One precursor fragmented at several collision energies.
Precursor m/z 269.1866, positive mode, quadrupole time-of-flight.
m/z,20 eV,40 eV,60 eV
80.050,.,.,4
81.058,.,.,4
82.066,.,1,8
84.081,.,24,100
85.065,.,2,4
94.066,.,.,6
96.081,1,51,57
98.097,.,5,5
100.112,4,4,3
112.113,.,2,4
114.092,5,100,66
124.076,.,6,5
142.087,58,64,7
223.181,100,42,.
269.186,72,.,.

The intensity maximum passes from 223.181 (C13H23N2O+) at low energy to 84.081 (C5H10N+) at high energy.
Give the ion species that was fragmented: [M+H]+
Product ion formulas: 223.181 C13H23N2O+, 142.087 C7H12NO2+, 114.092 C6H12NO+, 96.081 C6H10N+, 84.081 C5H10N+
Write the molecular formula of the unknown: C14H24N2O3
Identify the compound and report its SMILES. OC(=O)C1(C)CCCN1CC(=O)N1CCC(C)CC1
